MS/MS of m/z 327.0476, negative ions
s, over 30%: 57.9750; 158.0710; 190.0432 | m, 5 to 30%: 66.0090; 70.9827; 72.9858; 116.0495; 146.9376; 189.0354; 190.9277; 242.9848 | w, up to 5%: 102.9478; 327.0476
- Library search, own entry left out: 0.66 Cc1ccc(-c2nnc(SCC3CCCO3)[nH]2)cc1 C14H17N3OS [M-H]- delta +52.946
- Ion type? [M-H]-
- Chemical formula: C16H13ClN4S
- Can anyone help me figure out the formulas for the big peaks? 158.0710 C9H8N3-, 66.0090 C2N3-, 57.9750 CNS-
- Proposed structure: Clc1ccccc1C1Nn2c(Cc3ccccc3)nnc2S1
- Substance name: 3-benzyl-6-(2-chlorophenyl)-5,6-dihydro[1,2,4]triazolo[3,4-b][1,3,4]thiadiazole
- Which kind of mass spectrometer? Orbitrap ID-X
- Collision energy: merged NCE 15/20/60
